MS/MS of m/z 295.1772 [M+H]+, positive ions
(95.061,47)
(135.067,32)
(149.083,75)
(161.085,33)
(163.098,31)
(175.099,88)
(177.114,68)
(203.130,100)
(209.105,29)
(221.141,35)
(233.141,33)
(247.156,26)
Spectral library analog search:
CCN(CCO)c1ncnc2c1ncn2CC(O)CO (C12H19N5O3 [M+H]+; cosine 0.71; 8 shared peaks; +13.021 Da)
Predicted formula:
C14H22N4O3
In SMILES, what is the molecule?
OCC1CCCN(c2cc(NC3COCC3O)ncn2)C1
Title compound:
rac-(3R,4R)-4-({6-[3-(hydroxymethyl)piperidin-1-yl]pyrimidin-4-yl}amino)oxolan-3-ol
Which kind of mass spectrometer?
Bruker timsTOF Pro 2
Collision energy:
60 eV
Collision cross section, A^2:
171.7
